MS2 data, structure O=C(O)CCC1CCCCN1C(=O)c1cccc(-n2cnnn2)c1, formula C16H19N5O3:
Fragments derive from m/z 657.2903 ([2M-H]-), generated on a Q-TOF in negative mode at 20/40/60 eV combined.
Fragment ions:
mass  Relative
117.0460  22
238.1342  56
256.1460  86
300.1356  999
328.1424  899
